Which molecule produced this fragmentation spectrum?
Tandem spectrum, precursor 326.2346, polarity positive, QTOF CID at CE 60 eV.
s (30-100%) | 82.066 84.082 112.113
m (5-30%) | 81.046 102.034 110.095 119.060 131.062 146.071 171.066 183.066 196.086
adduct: [M+H]+
formula: C19H27N5
smiles: CCN1CCC(Nc2nc3ccccc3nc2N2CCCC2)CC1
